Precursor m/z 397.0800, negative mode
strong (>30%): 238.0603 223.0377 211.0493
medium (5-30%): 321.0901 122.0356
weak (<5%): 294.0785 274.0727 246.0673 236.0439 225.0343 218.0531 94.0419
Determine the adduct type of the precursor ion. [M-H]-. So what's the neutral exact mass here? 398.0870. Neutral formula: C16H14ClF3N6O. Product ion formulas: 321.0901 C16H10FN6O-, 238.0603 C11H7F3N3-, 218.0531 C11H6F2N3-, 211.0493 C10H6F3N2-, 122.0356 C5H4N3O-. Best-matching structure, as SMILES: Cc1cc(NC(=O)CCc2nnc[nH]2)n(-c2cc(C(F)(F)F)ccc2Cl)n1. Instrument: Bruker timsTOF Pro 2. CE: 40 eV. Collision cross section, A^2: 186.6.
